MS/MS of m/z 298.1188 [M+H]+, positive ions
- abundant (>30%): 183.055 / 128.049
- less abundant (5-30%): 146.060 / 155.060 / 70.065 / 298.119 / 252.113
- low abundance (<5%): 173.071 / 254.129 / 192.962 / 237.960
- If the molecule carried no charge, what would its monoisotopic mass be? 297.1113
- Give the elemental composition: C16H15N3O3
- Peaks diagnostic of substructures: 70.065 = pyrrolinium (proline/pyrrolidine immonium)
- Structure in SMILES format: O=C(O)C1CCCN1C(=O)c1ccc(-c2cncnc2)cc1
- Instrument: Orbitrap ID-X
- CE: stepped or merged NCE 20/30/60
